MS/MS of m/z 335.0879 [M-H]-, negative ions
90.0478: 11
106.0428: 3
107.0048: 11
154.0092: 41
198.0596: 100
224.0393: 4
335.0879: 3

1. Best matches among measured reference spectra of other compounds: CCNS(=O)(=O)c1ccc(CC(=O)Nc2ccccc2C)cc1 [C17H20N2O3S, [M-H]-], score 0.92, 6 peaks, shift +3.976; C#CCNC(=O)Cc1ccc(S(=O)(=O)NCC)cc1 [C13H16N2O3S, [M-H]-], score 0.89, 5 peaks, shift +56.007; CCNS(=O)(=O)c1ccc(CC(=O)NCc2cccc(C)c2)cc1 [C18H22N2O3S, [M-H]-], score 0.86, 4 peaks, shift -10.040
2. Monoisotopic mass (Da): 336.0944
3. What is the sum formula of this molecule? C16H17FN2O3S
4. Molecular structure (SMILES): CCNS(=O)(=O)c1ccc(CC(=O)Nc2cccc(F)c2)cc1
5. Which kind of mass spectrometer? Bruker timsTOF Pro 2
6. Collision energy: stepped 20/40/60 eV
7. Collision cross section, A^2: 179.5
